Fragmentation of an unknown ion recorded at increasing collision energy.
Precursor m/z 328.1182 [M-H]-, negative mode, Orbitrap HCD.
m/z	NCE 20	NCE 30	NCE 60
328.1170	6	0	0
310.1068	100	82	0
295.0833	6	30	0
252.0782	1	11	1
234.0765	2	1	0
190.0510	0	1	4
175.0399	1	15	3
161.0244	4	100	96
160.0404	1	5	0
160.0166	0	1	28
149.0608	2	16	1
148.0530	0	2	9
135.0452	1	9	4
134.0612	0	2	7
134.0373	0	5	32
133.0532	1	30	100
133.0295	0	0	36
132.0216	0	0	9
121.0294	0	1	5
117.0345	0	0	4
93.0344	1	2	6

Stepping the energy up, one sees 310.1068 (C18H16NO4-) lose its lead to 133.0532 (C8H7NO-).
1. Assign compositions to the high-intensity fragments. 310.1068 C18H16NO4-, 175.0399 C10H7O3-, 161.0244 C9H5O3-, 160.0166 C9H4O3-, 149.0608 C9H9O2-, 134.0373 C8H6O2-, 133.0532 C8H7NO-, 133.0295 C8H5O2-
2. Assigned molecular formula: C18H19NO5
3. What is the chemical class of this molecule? Cinnamic acids and derivatives / Hydroxycinnamic acids and derivatives
4. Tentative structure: c1c(C=CC(=O)NCC(O)c2ccc(O)cc2)ccc(O)c1OC
5. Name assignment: N-trans-Feruloyloctopamine
6. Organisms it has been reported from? Solanum melongena, Caroxylon tetrandrum, Solanum tuberosum, Antidesma pentandrum, among others
